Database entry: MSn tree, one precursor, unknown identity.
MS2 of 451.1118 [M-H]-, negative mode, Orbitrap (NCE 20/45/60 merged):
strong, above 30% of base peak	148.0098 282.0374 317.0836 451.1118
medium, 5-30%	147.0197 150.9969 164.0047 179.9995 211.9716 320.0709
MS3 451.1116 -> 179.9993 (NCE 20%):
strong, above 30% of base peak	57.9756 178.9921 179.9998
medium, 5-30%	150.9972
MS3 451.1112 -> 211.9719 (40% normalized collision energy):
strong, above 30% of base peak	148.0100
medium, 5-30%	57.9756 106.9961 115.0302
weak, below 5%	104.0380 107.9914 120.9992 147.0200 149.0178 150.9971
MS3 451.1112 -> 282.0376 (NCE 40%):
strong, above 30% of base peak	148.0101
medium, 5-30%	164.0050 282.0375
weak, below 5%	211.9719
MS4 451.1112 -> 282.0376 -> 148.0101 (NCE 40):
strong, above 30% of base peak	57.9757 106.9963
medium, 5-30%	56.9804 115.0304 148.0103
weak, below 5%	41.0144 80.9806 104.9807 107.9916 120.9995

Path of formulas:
C19H23N4O5S2- -(C12H19N2O3)-> C7H4N2O2S2-
C19H23N4O5S2- -(C8H11NO3)-> C11H12N3O2S2- -(C4H8NO2S)-> C7H4N2S-
Question: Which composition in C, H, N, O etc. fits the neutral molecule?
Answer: C19H24N4O5S2
Question: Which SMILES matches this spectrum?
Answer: COCCN1CC(C(=O)Nc2nc3ccc(S(=O)(=O)N4CCCC4)cc3s2)CC1=O
